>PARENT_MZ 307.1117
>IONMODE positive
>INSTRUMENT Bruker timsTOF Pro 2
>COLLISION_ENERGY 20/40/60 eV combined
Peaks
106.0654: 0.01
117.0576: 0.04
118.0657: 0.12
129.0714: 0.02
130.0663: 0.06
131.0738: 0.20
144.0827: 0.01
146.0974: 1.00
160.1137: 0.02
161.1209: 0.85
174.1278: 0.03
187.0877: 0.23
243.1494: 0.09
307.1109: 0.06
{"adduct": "[M+H]+", "formula": "C15H18N2O3S", "smiles": "o1ccc(CS(=O)(=O)N2CCC(C)(C)c3ccccc32)n1", "name": "4,4-dimethyl-1-[(1,2-oxazol-3-yl)methanesulfonyl]-1,2,3,4-tetrahydroquinoline"}
